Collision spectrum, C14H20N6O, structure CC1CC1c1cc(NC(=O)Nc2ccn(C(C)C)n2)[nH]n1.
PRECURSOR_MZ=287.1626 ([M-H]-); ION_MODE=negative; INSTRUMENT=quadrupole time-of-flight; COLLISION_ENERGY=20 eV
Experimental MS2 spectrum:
162.067 100 C8H8N3O-
136.088 14 C7H10N3-
